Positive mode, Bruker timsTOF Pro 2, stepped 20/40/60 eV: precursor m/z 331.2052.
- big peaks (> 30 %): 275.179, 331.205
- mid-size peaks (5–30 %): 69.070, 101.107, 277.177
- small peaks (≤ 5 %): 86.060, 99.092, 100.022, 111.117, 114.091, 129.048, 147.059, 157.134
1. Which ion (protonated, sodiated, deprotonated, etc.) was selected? [M+H]+
2. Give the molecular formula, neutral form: C16H30N2O3S
3. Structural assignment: CCC(=O)N1CCCN(S(=O)(=O)CC2CCCC(C)C2)CC1
